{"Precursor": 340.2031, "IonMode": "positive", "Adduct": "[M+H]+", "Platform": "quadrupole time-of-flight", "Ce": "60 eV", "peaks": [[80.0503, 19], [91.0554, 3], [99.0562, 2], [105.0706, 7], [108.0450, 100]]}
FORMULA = C20H25N3O2
SMILES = Cn1cccc1C(=O)N1CCCN(C(=O)CCc2ccccc2)CC1
